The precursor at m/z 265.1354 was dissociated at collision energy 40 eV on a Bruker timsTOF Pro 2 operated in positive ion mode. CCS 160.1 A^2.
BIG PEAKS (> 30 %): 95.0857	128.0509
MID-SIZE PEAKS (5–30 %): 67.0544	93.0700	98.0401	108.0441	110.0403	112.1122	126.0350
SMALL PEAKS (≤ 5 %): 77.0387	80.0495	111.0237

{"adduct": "[M+H]+", "formula": "C14H17FN2O2", "groups": "alcohol, benzene ring, aryl fluoride", "smiles": "c1ccc(F)c2nc(NCC3(O)CCCCC3)oc12"}
